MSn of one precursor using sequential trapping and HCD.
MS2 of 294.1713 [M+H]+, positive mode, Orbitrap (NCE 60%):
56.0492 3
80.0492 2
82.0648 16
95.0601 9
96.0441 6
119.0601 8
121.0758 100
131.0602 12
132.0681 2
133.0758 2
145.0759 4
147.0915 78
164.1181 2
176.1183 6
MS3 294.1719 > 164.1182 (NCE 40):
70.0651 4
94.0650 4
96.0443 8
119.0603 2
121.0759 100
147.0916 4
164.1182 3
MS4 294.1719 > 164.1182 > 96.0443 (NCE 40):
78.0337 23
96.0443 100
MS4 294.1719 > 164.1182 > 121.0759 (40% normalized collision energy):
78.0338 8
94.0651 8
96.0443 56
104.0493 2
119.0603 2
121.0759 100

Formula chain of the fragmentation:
C17H20N5+ -(C8H6N2)-> C9H14N3+ -(C2H5N)-> C7H9N2+
- Empirical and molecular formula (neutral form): C17H19N5
- Can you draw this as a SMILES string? c1ccc(N2CCN(Cc3nc4ccccc4[nH]3)CC2)nc1
